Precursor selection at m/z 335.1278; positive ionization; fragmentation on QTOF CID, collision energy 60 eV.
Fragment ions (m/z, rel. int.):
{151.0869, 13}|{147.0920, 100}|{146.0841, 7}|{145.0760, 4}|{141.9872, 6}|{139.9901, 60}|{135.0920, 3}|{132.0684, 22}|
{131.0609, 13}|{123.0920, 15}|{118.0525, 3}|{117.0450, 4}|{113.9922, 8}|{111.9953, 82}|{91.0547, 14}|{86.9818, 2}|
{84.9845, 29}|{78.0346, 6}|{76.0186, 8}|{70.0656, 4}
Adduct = [M+H]+
Formula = C16H19ClN4O2
Smiles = COC1CC(c2nc(C)c(C)[nH]2)N(C(=O)c2ccncc2Cl)C1
Name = 3-chloro-4-[(2S,4R)-2-(4,5-dimethyl-1H-imidazol-2-yl)-4-methoxypyrrolidine-1-carbonyl]pyridine
